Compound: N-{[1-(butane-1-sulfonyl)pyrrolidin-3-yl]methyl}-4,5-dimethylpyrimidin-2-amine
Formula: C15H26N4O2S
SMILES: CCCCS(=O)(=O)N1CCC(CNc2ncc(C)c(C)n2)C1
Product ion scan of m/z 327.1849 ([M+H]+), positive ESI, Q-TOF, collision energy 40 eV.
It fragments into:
mz=327.185 int=49 (C15H27N4O2S+)
mz=207.161 int=19 (C11H19N4+)
mz=177.125 int=6
mz=176.119 int=10 (C10H14N3+)
mz=163.110 int=22
mz=162.103 int=28 (C9H12N3+)
mz=148.087 int=35 (C8H10N3+)
mz=147.092 int=7 (C9H11N2+)
mz=136.087 int=100 (C7H10N3+)
mz=124.087 int=50 (C6H10N3+)
mz=84.081 int=19 (C5H10N+)
mz=82.065 int=11 (C5H8N+)
Ion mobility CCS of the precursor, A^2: 176.1
